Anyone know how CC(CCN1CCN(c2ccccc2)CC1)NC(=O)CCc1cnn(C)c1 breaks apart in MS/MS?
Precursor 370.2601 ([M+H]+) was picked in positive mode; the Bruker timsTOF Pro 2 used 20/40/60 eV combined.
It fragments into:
**tall, above 30% of base peak** 370.261, 208.145, 95.061, 137.071
**medium, 5-30%** 136.087
**short, below 5%** 180.114, 175.123, 83.061
CCS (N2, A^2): 193.3
